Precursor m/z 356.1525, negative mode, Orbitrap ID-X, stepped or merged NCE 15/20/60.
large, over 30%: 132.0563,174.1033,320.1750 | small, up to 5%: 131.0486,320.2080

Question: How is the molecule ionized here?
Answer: [M+Cl]-
Question: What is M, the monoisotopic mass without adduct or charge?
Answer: 321.1841
Question: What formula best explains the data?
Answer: C20H23N3O
Question: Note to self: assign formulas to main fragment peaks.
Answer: 320.1750 C20H22N3O-, 174.1033 C10H12N3-, 132.0563 C7H6N3-, 131.0486 C7H5N3-
Question: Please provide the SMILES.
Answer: C=CCc1cccc(CNc2nc3ccccc3n2CCC)c1O
